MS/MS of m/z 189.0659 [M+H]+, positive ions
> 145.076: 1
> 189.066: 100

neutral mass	188.0586
candidate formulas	C10H8N2O2 (+0.2 ppm), C7H12ClF3 (+3.5 ppm), C5H11F3N2S (-4.7 ppm), C5H9ClN6 (+4.8 ppm)
formula	C10H8N2O2
smiles	O=C(O)c1ccc(-n2ccnc2)cc1
name	4-(1H-Imidazol-1-yl)benzoic acid
instrument	Orbitrap ID-X
collision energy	NCE 20%
